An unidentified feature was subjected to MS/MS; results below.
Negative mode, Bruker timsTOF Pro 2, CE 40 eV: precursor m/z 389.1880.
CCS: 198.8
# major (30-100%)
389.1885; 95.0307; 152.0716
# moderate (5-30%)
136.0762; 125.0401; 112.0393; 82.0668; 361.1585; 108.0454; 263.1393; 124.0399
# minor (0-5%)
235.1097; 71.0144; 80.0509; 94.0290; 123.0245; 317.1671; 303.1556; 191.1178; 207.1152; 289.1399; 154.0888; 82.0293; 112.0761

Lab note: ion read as [M-H]-, so M = 389.1880 + 1.0073 = 390.1953 Da.
For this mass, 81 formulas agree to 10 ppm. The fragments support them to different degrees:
C21H27FN2O4 -0.5 ppm, 99%
C15H28FN6O3P +2.1 ppm, 99%
C14H27FN8O2S -2.3 ppm, 91%
Rather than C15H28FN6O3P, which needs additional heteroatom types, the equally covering C21H27FN2O4 is selected (-0.5 ppm, RDBE 9).
Major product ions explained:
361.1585 C19H22FN2O4-, loss of ethylene (C2H4)
152.0716 C8H10NO2-, loss of C13H16FNO2
136.0762 C8H10NO-, loss of C13H16FNO3
112.0393 C5H6NO2-, loss of C16H20FNO2
108.0454 C6H6NO-, loss of C15H20FNO3
95.0307 C6H4F-, loss of C15H22N2O4
82.0668 C5H8N-, loss of C16H18FNO4
Give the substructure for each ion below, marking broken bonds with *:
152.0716 *C1CCC(C(=O)O)N1C1CC1
108.0454 *C(=O)N1CCC(*)CC1
95.0307 *c1ccc(F)cc1
82.0668 *C1CCN(*)CC1
These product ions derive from O=C(O)C1CCC(C(=O)N2CCC(OCc3ccc(F)cc3)CC2)N1C1CC1, molecular formula C21H27FN2O4.
Any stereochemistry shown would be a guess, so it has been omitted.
